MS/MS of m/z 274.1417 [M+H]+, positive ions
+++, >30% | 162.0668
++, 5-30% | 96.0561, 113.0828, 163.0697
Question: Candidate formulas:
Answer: C9H16FN7O2 (-1.9 ppm), C12H15N7O (+2.3 ppm), C10H20N5O2P (-3.8 ppm), C12H23N3S2 (+4.0 ppm), C14H21F2NS (-6.8 ppm); 17 CHNOPSFCl formulas within 10 ppm
Question: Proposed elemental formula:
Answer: C12H15N7O
Question: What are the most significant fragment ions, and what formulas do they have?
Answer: 162.0668 C8H8N3O+; 113.0828 C4H9N4+; 96.0561 C4H6N3+
Question: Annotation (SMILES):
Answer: CC(NC(=O)Nc1ccc(C2CC2)nn1)c1nc[nH]n1
Question: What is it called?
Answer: 1-(6-cyclopropylpyridazin-3-yl)-3-[1-(1H-1,2,4-triazol-3-yl)ethyl]urea
Question: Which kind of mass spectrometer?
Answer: Bruker timsTOF Pro 2
Question: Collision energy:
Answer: 20 eV
Question: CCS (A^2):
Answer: 164.0
